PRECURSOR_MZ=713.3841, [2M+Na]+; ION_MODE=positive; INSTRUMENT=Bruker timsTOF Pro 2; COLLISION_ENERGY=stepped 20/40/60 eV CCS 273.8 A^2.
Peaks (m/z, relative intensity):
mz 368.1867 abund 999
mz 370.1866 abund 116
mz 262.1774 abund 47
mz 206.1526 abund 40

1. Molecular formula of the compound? C17H31NO4S
2. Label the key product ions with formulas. 368.1867 C17H31NNaO4S+; 262.1774 C14H25NNaO2+; 206.1526 C11H21NNaO+
3. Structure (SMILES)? CCOC1CC(NC(=O)C(C)S(=O)(=O)C(C)C)C12CCCCC2
